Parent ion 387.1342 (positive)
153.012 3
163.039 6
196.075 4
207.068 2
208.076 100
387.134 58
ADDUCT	[M+H]+
FORMULA	C23H18N2O4
PRECURSOR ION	C23H19N2O4+
FRAGMENTS	208.076 C14H10NO+; 196.075 C13H10NO+; 163.039 C9H7O3+
SMILES	O=C(NCc1ccc(-c2nc3ccccc3o2)cc1)c1ccc2c(c1)OCCO2
NAME	N-[4-(1,3-benzoxazol-2-yl)benzyl]-2,3-dihydro-1,4-benzodioxine-6-carboxamide
INSTRUMENT	Orbitrap ID-X
COLLISION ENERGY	stepped or merged NCE 20/30/60
